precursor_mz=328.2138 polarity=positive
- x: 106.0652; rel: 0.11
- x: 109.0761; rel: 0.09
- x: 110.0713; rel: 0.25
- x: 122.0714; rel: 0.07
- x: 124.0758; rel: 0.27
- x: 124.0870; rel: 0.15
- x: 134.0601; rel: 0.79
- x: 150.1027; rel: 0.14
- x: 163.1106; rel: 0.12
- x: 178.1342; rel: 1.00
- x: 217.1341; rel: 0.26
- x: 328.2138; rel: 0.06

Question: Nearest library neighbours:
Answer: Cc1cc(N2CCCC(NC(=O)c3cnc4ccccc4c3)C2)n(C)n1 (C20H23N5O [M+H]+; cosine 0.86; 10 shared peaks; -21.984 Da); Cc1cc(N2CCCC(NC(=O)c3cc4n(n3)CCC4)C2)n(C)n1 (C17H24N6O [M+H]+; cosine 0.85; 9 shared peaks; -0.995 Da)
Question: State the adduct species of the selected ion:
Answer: [M+H]+
Question: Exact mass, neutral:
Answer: 327.2059
Question: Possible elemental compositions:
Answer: C15H26FN5O2 (-1.6 ppm), C18H25N5O (+1.9 ppm), C14H30FNO6 (+2.5 ppm), C16H30N3O2P (-3.2 ppm), C10H29N7O3S (+3.9 ppm); 8 CHNOPSFCl formulas within 5 ppm
Question: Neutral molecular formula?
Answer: C18H25N5O
Question: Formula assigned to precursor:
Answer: C18H26N5O+
Question: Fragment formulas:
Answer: 217.1341 C13H17N2O+; 178.1342 C10H16N3+; 134.0601 C8H8NO+; 124.0870 C6H10N3+; 110.0713 C5H8N3+
Question: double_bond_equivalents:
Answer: 9
Question: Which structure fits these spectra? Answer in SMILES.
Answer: CCc1cncc(C(=O)NC2CCCN(c3cc(C)nn3C)C2)c1
Question: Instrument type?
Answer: Orbitrap ID-X
Question: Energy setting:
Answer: 45% (normalized)
